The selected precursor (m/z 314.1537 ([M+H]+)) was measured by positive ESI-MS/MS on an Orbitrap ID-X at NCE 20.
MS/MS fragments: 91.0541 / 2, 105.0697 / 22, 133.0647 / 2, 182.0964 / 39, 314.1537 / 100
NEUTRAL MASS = 313.1467
FORMULA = C22H19NO
FRAGMENTS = 182.0964 C13H12N+, 105.0697 C8H9+
DIAGNOSTIC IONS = 91.0541 = benzyl/tropylium
RDBE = 14
SMILES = O=C(CCc1ccccc1)Nc1ccc2c(c1)Cc1ccccc1-2
NAME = N-(9H-fluoren-2-yl)-3-phenylpropanamide
